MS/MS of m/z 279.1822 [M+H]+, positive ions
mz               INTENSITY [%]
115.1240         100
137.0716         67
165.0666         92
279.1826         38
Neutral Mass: 278.1743
Formula: C14H22N4O2
Smiles: Cc1nc(C)c(CC(=O)N2CCN(C)CC2C)c(=O)[nH]1
Name: 5-[2-(2,4-dimethylpiperazin-1-yl)-2-oxoethyl]-2,6-dimethyl-3,4-dihydropyrimidin-4-one
Instrument: Bruker timsTOF Pro 2
Collision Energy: 20 eV
Ccs: 230.1
